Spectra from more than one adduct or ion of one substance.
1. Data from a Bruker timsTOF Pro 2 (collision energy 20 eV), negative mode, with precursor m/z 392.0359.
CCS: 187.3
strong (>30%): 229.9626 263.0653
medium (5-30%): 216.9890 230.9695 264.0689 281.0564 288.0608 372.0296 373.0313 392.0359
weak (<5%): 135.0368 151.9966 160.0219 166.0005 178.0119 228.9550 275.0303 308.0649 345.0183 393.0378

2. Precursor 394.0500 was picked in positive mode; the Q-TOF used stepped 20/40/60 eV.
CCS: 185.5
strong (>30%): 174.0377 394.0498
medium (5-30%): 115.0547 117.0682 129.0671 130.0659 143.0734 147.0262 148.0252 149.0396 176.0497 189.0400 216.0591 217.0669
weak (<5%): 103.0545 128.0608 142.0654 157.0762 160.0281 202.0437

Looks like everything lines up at 393.0432 from 392.0359 as [M-H]-; 393.0427 from 394.0500 as [M+H]+ neutral.
Q: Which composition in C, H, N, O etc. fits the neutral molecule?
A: C17H13F2N3O2S2
Q: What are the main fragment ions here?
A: from the [M+H]+ precursor, 216.0591 C11H10N3S+, 202.0437 C10H8N3S+, 117.0682 C9H9+, 115.0547 C9H7+, 103.0545 C8H7+
Q: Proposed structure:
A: O=S(=O)(Nc1nnc(C2(c3ccccc3)CC2)s1)c1c(F)cccc1F
